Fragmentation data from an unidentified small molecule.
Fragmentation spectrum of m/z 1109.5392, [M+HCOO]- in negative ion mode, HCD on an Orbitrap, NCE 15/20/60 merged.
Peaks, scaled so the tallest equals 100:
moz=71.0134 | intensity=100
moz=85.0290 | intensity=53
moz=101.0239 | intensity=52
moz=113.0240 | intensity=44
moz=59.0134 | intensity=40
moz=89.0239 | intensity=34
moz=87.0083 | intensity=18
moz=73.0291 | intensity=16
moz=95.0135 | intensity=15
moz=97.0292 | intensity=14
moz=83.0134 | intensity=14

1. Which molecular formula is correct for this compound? C51H84O23
2. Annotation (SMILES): CC(CCC1(O)OC2CC3C4CC=C5CC(OC6OC(CO)C(OC7OC(CO)C(O)C(O)C7O)C(O)C6OC6OC(C)C(O)C(O)C6O)CCC5(C)C4CCC3(C)C2C1C)COC1OC(CO)C(O)C(O)C1O
3. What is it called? Protodeltonin
